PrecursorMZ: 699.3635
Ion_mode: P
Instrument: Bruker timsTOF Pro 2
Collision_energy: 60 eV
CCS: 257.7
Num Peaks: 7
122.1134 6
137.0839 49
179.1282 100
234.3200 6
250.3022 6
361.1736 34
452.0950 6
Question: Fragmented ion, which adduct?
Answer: [2M+Na]+
Question: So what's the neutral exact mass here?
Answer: 338.1855
Question: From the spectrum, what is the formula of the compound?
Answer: C18H22N6O
Question: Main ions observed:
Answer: 361.1736 C18H22N6NaO+, 179.1282 C9H15N4+, 137.0839 C6H9N4+
Question: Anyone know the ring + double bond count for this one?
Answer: 11
Question: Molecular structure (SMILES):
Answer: Cc1cccc(-c2noc(CN3CCCC(Cn4cncn4)C3)n2)c1
